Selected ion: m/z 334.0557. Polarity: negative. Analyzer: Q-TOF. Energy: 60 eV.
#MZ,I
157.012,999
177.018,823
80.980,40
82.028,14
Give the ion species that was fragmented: [M-H]-. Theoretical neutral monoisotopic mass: 335.0628. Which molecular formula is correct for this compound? C16H14FNO4S. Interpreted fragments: 177.018 C10H6FS-; 157.012 C10H5S-; 80.980 C4HS-. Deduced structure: O=C(O)C1COCCN1C(=O)c1ccc(-c2ccccc2F)s1.
